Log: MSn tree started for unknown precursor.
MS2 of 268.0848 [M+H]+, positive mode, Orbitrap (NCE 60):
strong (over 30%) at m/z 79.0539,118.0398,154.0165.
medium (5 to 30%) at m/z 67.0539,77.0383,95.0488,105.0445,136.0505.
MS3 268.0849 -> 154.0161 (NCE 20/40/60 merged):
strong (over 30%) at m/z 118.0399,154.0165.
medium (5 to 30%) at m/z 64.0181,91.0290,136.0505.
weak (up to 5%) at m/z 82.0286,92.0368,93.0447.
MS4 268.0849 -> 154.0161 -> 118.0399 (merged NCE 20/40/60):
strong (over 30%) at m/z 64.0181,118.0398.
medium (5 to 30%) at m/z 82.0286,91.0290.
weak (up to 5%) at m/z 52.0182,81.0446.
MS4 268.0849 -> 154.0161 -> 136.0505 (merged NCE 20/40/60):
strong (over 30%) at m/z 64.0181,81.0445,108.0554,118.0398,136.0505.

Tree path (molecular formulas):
C12H15ClN3O2+ -(C6H10O2)-> C6H5ClN3+ -(ClH)-> C6H4N3+
FORMULA: C12H14ClN3O2
SMILES: OCC1CC(n2ccc3c(Cl)ncnc32)CC1O
